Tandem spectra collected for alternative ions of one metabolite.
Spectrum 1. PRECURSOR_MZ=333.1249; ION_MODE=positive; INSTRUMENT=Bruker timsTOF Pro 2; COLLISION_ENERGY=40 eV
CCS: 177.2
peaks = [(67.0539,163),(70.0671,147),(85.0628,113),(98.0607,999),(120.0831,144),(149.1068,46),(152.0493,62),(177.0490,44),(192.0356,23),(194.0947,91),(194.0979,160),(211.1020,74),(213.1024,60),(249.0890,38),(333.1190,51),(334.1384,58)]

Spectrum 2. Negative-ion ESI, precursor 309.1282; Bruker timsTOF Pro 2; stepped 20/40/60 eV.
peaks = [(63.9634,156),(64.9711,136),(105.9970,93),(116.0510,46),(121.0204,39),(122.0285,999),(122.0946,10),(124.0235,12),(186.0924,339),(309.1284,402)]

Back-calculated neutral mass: 310.1357 from 333.1249 as [M+Na]+, 310.1355 from 309.1282 as [M-H]-.
Formula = C15H22N2O3S
Fragments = from the [M+Na]+ precursor, 194.0947 C12H13NNa+, 177.0490 C9H9N2S+, 98.0607 C5H8NO+, 70.0671 C4H8N+
Smiles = CC(C)NS(=O)(=O)Cc1ccccc1CNC(=O)C1CC1
